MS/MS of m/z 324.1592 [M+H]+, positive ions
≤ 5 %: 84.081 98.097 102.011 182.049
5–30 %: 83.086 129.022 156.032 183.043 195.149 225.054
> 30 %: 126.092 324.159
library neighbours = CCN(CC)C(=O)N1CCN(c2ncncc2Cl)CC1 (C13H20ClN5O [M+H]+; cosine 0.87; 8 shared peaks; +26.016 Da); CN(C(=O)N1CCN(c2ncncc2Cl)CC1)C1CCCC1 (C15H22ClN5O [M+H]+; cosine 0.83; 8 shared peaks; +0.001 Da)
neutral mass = 323.1513
candidate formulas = C15H22ClN5O (+2.0 ppm), C13H21N7OS (-2.8 ppm), C15H30ClNS2 (+3.4 ppm), C12H26ClN5OS (-8.5 ppm); 33 CHNOPSFCl formulas within 10 ppm
formula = C15H22ClN5O
precursor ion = C15H23ClN5O+
fragments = 225.054 C9H10ClN4O+; 195.149 C11H19N2O+; 126.092 C7H12NO+
diagnostic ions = 84.081 = tetrahydropyridinium (piperidine type)
smiles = C1CC(C)CCN1C(=O)N1CCN(c2ncncc2Cl)CC1
instrument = Bruker timsTOF Pro 2
collision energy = 20/40/60 eV combined
ccs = 175.6
